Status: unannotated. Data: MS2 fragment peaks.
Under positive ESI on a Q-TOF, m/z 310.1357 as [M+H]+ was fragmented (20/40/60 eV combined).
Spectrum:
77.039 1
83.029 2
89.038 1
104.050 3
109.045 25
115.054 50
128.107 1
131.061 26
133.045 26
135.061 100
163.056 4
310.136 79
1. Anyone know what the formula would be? C18H16FN3O
2. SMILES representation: O=C(NCc1nc2ccccc2[nH]1)C1(c2ccc(F)cc2)CC1
